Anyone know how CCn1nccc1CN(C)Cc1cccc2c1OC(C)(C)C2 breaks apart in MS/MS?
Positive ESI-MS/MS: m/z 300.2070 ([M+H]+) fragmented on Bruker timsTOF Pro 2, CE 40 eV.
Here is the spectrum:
|| m/z (Th) || Intensity ||
|| 161.097 || 1000 ||
|| 143.086 || 29 ||
|| 133.102 || 44 ||
|| 133.065 || 37 ||
|| 119.050 || 709 ||
|| 109.077 || 24 ||
|| 105.071 || 60 ||
|| 91.055 || 158 ||
